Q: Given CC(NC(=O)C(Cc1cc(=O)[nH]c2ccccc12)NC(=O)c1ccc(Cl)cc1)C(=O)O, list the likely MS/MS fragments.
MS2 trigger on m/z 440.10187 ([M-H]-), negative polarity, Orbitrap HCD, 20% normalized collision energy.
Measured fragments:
(172.07637, 7) (C11H10NO-)
(198.05560, 5) (C12H8NO2-)
(198.09178, 10)
(213.10272, 6) (C13H13N2O-)
(241.09750, 64) (C14H13N2O2-)
(285.08722, 100) (C15H13N2O4-)
(351.05313, 9) (C19H12ClN2O3-)
(440.10098, 6) (C22H19ClN3O5-)
